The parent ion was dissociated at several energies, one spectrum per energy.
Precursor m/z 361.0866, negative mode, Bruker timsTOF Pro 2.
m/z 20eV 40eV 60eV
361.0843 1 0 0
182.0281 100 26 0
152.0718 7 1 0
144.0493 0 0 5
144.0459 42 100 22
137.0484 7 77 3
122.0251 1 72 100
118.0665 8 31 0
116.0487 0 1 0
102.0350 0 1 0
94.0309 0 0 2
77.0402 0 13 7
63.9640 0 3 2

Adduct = [M-H]-
Fragments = 182.0281 C8H8NO2S-; 144.0459 C9H6NO-; 137.0484 C7H7NO2-; 118.0665 C8H8N-; 77.0402 C6H5-
Formula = C17H18N2O5S
Smiles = c1ccc2c(c1)C(NC(=O)Nc1ccc(OC)c(OC)c1)CS2(=O)=O
